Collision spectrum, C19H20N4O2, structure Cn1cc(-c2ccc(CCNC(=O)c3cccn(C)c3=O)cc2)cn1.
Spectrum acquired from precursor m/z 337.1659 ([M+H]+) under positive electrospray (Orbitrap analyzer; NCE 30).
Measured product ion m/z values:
moderate [5–30 %]: 136.0392, 337.1657 | intense [> 30 %]: 154.0497, 185.1073
